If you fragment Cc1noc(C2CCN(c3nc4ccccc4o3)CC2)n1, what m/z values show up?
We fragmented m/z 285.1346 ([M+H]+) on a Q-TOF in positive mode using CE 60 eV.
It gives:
MAJOR (over 30%): m/z 147.0561
MODERATE (5 to 30%): m/z 77.0393, 83.0246, 90.0348, 91.0421, 93.0343, 119.0374, 120.0455, 130.0657, 133.0532, 134.0482, 135.0557, 145.0402, 146.0607, 159.0561, 173.0716
CCS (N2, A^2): 168.1
